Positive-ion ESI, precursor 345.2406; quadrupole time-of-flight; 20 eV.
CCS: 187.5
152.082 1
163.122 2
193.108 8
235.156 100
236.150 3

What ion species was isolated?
[M+H]+
If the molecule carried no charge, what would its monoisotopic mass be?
344.2325
Composition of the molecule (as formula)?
C18H28N6O
Fragment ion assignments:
235.156 C12H19N4O+; 193.108 C9H13N4O+
Deduced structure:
n1c(C)c(C2CCCN2CC(=O)Nc2ccnn2C(C)C)c(C)n1C
Identify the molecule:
N-[1-(propan-2-yl)-1H-pyrazol-5-yl]-2-[2-(1,3,5-trimethyl-1H-pyrazol-4-yl)pyrrolidin-1-yl]acetamide
